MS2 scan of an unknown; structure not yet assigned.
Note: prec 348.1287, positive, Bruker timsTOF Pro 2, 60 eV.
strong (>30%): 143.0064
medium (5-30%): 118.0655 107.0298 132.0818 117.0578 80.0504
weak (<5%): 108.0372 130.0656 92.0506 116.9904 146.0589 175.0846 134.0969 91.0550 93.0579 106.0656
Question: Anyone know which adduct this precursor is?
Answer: [M+H]+
Question: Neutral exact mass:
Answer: 347.1201
Question: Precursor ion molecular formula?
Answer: C18H20ClFN3O+
Question: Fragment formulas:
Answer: 143.0064 C7H5ClF+, 118.0655 C8H8N+, 117.0578 C8H7N+, 108.0372 C7H5F+, 107.0298 C7H4F+
Question: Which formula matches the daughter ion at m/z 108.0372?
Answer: C7H5F+
Question: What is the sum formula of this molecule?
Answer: C18H19ClFN3O
Question: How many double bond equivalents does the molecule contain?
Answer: 10
Question: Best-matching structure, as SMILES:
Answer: n1cccc(C2C(CNCc3ccc(Cl)c(F)c3)CC(=O)N2C)c1
